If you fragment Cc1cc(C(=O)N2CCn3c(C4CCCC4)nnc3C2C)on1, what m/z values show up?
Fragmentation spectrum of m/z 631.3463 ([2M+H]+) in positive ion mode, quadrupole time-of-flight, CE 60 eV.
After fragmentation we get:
M/Z|Relative intensity
316.178|100
164.119|36
110.025|8
153.067|6
82.029|5
Ion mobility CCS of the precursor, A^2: 291.4
